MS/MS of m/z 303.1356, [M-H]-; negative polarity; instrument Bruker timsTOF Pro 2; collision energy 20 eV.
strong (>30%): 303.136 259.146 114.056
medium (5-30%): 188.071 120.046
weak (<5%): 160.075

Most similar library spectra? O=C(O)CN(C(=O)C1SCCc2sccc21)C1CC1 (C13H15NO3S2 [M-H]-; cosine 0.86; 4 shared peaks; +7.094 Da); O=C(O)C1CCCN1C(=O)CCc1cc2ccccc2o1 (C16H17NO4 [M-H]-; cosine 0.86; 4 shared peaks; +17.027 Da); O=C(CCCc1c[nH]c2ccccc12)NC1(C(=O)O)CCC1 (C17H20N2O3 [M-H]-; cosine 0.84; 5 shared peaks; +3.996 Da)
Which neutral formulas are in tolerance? C16H26ClFS (+0.3 ppm), C16H20N2O4 (+1.9 ppm), C15H25ClO4 (-4.1 ppm); 29 CHNOPSFCl formulas within 10 ppm
So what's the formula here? C16H20N2O4
Identify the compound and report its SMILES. O=C(CCCNC(=O)c1ccccc1)NC(C(=O)O)C1CC1
